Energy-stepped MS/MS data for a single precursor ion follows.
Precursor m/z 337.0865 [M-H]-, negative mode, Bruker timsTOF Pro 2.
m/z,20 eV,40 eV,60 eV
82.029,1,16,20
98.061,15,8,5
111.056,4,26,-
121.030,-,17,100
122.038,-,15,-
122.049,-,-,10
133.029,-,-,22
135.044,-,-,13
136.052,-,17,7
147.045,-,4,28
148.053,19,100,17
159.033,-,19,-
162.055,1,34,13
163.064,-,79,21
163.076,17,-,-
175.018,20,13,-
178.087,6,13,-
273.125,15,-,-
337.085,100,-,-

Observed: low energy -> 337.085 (C15H17N2O5S-) base peak; high energy -> 121.030 (C7H5O2-) base peak.
{"fragments": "178.087 C10H12NO2-; 175.018 C5H7N2O3S-; 163.076 C10H11O2-; 163.064 C9H9NO2-; 162.055 C9H8NO2-; 148.053 C9H8O2-; 147.045 C9H7O2-; 136.052 C8H8O2-", "formula": "C15H18N2O5S", "smiles": "COc1cccc2c1OCC(NS(=O)(=O)Cc1nocc1C)C2"}
